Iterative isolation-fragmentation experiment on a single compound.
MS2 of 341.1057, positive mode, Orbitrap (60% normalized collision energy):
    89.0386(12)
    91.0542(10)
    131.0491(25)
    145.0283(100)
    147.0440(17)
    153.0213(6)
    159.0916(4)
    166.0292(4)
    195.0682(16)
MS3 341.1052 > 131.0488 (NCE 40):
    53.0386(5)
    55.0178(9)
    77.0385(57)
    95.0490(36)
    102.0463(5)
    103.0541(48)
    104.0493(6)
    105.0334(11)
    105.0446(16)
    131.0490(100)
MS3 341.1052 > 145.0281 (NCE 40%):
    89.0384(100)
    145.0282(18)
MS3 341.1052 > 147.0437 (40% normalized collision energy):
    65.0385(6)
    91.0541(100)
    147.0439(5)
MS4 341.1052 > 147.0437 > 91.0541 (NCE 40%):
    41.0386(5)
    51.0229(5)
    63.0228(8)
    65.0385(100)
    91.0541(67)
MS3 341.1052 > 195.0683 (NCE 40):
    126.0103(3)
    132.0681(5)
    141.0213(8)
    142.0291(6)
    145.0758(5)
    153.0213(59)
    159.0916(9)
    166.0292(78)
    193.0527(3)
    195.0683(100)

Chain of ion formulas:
C19H18ClN2O2+ -(C10H13ClN2)-> C9H5O2+
C19H18ClN2O2+ -(C10H11ClN2)-> C9H7O2+ -(C2O2)-> C7H7+
C19H18ClN2O2+ -(C9H6O2)-> C10H12ClN2+
adduct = [M+H]+
formula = C19H17ClN2O2
smiles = O=C(Nc1cccc(Cl)c1N1CCCC1)c1cc2ccccc2o1
